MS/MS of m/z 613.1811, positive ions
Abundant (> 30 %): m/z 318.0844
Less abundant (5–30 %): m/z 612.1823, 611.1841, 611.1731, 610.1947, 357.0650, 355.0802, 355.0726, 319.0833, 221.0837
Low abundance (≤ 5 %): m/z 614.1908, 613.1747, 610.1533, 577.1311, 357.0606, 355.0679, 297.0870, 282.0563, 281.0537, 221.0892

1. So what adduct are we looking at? [2M+Na]+
2. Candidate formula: C16H13N3O3
3. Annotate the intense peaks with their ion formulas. 318.0844 C16H13N3NaO3+
4. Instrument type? Bruker timsTOF Pro 2
5. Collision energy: 20 eV
6. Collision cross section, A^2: 229.2
